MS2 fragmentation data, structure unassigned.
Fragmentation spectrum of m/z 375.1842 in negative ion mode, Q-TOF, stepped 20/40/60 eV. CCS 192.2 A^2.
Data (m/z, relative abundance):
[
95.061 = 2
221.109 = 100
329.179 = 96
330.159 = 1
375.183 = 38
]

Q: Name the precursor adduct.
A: [M+HCOO]-
Q: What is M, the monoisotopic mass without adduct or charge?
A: 330.1856
Q: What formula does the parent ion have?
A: C19H24FN4O3-
Q: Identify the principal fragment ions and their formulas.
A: 329.179 C18H22FN4O-; 221.109 C12H14FN2O-
Q: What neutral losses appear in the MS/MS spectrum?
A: CH2O2 (formic acid from the adduct) to 329.179
Q: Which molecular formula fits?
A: C18H23FN4O
Q: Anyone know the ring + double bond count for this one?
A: 9
Q: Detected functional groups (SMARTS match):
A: urea, benzene ring, pyrazole, aryl fluoride
Q: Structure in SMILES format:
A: Cn1nccc1CCNC(=O)NCC1(c2ccc(F)cc2)CCC1
